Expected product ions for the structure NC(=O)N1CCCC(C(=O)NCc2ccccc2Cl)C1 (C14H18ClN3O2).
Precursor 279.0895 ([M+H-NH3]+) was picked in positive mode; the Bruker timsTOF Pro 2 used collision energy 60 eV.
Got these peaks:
mz,intensity,formula
72.984,3,
82.064,2,C5H8N+
84.080,10,C5H10N+
89.039,56,C7H5+
99.000,17,
114.011,2,
125.015,100,C7H6Cl+
